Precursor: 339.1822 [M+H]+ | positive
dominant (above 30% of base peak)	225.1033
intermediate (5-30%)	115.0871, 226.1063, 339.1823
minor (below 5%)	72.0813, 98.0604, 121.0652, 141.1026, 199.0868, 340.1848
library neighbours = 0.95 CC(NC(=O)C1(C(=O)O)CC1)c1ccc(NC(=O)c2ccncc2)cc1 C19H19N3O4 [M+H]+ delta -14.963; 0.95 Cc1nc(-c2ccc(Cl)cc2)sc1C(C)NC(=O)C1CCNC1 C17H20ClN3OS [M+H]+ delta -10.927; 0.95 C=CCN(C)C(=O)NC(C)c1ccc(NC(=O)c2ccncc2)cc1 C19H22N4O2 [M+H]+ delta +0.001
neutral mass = 338.1743
candidate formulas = C19H22N4O2 (+1.9 ppm), C9H20F2N10O2 (+3.1 ppm), C17H32Cl2O2 (-8.9 ppm), C16H23F5N2 (-9.5 ppm); 39 CHNOPSFCl formulas within 10 ppm
formula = C19H22N4O2
fragments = 225.1033 C14H13N2O+; 141.1026 C7H13N2O+; 115.0871 C5H11N2O+
smiles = c1cc(NC(=O)c2ccncc2)ccc1C(C)NC(=O)N1CCCC1
instrument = Bruker timsTOF Pro 2
collision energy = 20 eV
ccs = 182.2
